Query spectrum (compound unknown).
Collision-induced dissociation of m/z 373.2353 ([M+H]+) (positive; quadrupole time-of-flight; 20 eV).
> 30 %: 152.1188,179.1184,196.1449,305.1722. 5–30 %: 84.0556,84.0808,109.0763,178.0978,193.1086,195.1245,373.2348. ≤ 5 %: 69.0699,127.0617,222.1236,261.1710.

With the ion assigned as [M+H]+, the free molecule has mass 373.2353 - 1.0073 = 372.2280.
Mass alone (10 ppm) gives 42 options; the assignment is C19H28N6O2, error +1.7 ppm, RDBE 9.
The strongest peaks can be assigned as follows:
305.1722 C14H21N6O2+, loss of C5H8
196.1449 C10H18N3O+, loss of C9H11N3O
179.1184 C10H15N2O+, loss of C9H14N4O
152.1188 C8H14N3+, loss of C11H15N3O2
84.0808 C5H10N+, loss of C14H19N5O2
Portions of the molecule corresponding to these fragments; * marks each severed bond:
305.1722 *n1cc(NC(=O)NC2(c3noc(C(C)C)n3)CCCC2)cn1
196.1449 *NC1(c2noc(C(C)C)n2)CCCC1
179.1184 *C1(c2noc(C(C)C)n2)CCCC1
152.1188 *Nc1cnn(C(C)C2CC2)c1
Correct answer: CC(C)c1nc(C2(NC(=O)Nc3cnn(C(C)C4CC4)c3)CCCC2)no1 with formula C19H28N6O2
